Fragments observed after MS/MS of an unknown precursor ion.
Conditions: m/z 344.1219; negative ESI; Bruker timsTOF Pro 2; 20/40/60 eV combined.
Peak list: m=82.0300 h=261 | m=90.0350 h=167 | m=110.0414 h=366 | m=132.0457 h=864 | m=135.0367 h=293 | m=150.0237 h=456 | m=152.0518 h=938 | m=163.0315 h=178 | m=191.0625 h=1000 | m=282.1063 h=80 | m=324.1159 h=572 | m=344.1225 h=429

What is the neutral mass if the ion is [M-H]-? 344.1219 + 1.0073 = 345.1292 Da.
Elemental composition C18H17F2N3O2 (+0.8 ppm, RDBE 11), picked from 66 formulas within 10 ppm.
With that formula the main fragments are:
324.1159 C18H15FN3O2-, loss of hydrogen fluoride (FH)
191.0625 C10H8FN2O-, loss of C8H8FNO
152.0518 C8H7FNO-, loss of C10H9FN2O
150.0237 C7H3FN2O-, loss of C11H13FNO
135.0367 C7H4FN2-, loss of C11H12FNO2
132.0457 C8H6NO-, loss of C10H10F2N2O
110.0414 C6H5FN-, loss of C12H11FN2O2
Here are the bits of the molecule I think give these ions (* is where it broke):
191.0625 *C(=O)Nc1ccc(F)cc1NC1CC1
152.0518 *c1cc(NC(C)=O)ccc1F
132.0457 *c1ccc(NC(C)=O)cc1*
In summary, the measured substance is CC(=O)Nc1ccc(F)c(C(=O)Nc2ccc(F)cc2NC2CC2)c1, of composition C18H17F2N3O2.
